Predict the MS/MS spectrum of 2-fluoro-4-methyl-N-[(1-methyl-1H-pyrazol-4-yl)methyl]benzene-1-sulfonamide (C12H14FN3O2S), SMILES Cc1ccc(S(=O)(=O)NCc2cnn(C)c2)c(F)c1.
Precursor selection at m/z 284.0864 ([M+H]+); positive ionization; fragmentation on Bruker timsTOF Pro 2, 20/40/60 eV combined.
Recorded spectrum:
strong (>30%): 284.087 [C12H15FN3O2S+] 173.007 [C7H6FO2S+] 95.061 83.061 [C4H7N2+]
medium (5-30%): 202.034 [C8H9FNO2S+] 125.040 110.072 [C5H8N3+] 109.045 [C7H6F+] 96.059 83.030
weak (<5%): 137.052 97.046 [C6H6F+] 69.046 [C3H5N2+] 68.050
Collision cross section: 167.6
